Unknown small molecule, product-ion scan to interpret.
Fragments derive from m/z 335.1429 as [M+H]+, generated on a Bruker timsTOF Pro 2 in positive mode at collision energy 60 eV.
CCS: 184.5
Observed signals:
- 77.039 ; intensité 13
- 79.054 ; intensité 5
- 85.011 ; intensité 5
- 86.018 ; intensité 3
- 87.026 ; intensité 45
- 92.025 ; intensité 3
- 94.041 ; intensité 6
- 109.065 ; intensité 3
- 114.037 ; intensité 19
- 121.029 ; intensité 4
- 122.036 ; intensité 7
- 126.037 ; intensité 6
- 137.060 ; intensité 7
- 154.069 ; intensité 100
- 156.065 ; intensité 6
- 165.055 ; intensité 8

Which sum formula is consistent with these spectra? C17H22N2O3S
What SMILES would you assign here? COc1ccc(C(=O)NC(C)(C)c2nc(C)c(C)s2)cc1OC
What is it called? N-[2-(4,5-dimethyl-1,3-thiazol-2-yl)propan-2-yl]-3,4-dimethoxybenzamide
